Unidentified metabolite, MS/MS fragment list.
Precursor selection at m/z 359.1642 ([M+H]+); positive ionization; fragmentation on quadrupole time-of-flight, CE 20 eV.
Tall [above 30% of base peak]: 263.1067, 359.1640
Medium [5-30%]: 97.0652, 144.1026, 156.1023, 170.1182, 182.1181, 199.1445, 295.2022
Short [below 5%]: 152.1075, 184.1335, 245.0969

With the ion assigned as [M+H]+, the free molecule has mass 359.1642 - 1.0073 = 358.1569.
73 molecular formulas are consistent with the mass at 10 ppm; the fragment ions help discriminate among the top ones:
C14H20F2N6O3 +1.2 ppm, 95%
C16H26N2O5S +1.9 ppm, 100%
C10H27N6O4PS +4.8 ppm, 100%
Tied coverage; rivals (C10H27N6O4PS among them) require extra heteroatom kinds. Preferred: C16H26N2O5S, +1.9 ppm, RDBE 5.
Annotated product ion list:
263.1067 C10H19N2O4S+, loss of C6H8O
152.1075 C9H14NO+, loss of C7H13NO4S
144.1026 C7H14NO2+, loss of C9H13NO3S
97.0652 C6H9O+, loss of C10H18N2O4S
Give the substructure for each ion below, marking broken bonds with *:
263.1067 *N1CC(S(=O)(=O)N2CCC(C(=O)O)C2CC)C1
152.1075 *C1CN(C(=O)C2CCCC2)C1
144.1026 *N1CCC(C(=O)O)C1CC
97.0652 *C(=O)C1CCCC1
Hence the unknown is CCC1C(C(=O)O)CCN1S(=O)(=O)C1CN(C(=O)C2CCCC2)C1, corresponding to C16H26N2O5S.
